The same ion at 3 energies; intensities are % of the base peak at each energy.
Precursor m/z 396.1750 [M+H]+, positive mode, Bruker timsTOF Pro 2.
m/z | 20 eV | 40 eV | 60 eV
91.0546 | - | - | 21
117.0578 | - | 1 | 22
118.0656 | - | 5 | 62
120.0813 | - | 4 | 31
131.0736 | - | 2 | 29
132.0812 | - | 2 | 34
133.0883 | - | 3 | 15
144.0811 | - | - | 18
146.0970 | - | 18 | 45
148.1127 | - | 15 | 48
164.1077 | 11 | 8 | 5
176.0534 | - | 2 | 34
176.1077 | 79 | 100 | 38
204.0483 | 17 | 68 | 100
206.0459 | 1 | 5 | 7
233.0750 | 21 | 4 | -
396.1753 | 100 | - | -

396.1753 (C22H26N3O2S+) rules the low-energy spectrum, and 204.0483 (C11H10NOS+) rules the high-energy one.
Formula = C22H25N3O2S
Smiles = Cc1cc(C)c2c(C)c(C(=O)NCc3ccccc3N3CCOCC3)sc2n1
Name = 3,4,6-trimethyl-N-{[2-(morpholin-4-yl)phenyl]methyl}thieno[2,3-b]pyridine-2-carboxamide
